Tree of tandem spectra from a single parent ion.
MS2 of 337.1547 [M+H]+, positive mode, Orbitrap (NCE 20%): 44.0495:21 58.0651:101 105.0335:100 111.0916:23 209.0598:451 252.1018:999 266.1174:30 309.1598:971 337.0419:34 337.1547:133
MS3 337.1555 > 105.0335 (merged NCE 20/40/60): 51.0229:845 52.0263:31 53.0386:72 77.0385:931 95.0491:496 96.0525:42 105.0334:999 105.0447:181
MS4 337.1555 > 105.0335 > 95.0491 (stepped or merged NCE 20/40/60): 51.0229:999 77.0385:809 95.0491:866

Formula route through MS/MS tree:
C20H21N2O3+ -(C13H16N2O2)-> C7H5O+
Neutral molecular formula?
C20H20N2O3
Library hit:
4-(4-benzoylbenzoyl)-3,3-dimethylpiperazin-2-one
Identify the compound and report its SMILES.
CC1(C)C(=O)NCCN1C(=O)c1ccc(C(=O)c2ccccc2)cc1
